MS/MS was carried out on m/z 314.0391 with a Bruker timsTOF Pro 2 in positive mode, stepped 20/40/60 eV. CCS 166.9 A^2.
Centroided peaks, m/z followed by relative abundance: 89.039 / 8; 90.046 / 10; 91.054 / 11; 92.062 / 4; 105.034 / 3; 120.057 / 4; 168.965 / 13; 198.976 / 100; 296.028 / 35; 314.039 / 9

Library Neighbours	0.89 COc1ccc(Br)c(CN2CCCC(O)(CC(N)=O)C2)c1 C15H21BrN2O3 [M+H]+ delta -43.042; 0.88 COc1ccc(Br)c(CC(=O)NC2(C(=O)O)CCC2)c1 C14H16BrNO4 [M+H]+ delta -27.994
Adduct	[M+H]+
Formula	C13H16BrNO3
Groups	amide, alcohol, methoxy, benzene ring, aryl bromide
Smiles	COc1cc(Br)cc(CNC(=O)C2(O)CCC2)c1
Name	N-[(3-bromo-5-methoxyphenyl)methyl]-1-hydroxycyclobutane-1-carboxamide
